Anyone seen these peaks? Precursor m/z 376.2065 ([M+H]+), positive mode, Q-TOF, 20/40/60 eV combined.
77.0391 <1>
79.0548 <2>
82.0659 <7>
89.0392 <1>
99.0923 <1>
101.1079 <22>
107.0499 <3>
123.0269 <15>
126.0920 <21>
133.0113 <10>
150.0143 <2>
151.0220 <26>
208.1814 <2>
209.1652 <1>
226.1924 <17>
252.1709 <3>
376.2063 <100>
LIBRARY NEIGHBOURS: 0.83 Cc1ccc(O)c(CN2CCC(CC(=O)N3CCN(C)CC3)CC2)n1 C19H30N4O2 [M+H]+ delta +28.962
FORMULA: C20H29N3O2S
GROUPS: amide, tertiary amine, piperidine, piperazine, thiophene
SMILES: C(C(=O)N1CCN(C)CC1)C1CCN(C(=O)C2CC2c2ccsc2)CC1
NAME: rac-1-(4-methylpiperazin-1-yl)-2-{1-[(1R,2R)-2-(thiophen-3-yl)cyclopropanecarbonyl]piperidin-4-yl}ethan-1-one
